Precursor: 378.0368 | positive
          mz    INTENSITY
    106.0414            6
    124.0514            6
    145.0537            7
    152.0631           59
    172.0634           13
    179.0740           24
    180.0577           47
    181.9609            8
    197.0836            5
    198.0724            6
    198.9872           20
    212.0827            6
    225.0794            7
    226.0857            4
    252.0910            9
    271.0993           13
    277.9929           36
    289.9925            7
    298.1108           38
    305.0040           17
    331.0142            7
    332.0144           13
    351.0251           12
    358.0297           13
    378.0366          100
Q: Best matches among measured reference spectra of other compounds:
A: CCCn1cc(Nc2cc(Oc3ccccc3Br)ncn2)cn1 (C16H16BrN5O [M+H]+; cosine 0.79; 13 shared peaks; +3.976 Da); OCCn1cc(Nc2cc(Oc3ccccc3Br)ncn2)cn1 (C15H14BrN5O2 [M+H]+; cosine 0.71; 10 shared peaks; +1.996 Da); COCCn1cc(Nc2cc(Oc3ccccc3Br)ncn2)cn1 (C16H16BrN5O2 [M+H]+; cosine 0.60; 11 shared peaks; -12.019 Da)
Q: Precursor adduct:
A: [M+H]+
Q: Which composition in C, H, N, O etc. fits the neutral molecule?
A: C15H13BrFN5O
Q: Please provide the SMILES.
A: FCCn1cc(Nc2cc(Oc3ccccc3Br)ncn2)cn1
Q: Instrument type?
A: Bruker timsTOF Pro 2
Q: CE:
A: 40 eV
Q: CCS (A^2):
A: 171.5
